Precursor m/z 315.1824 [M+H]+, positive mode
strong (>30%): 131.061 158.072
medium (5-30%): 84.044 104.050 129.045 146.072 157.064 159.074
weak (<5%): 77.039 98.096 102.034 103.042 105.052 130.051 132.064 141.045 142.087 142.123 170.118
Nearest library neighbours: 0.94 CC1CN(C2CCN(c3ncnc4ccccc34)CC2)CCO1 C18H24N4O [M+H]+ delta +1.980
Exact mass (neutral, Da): 314.1743
Composition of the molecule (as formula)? C17H22N4O2
Are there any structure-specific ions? 77.039 = phenyl
Can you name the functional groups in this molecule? amide; benzene ring; morpholine; pyrimidine
Annotated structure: CC1CN(C(=O)CCNc2ncnc3ccccc23)CC(C)O1
MS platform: Bruker timsTOF Pro 2
Energy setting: 60 eV
CCS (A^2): 181.0
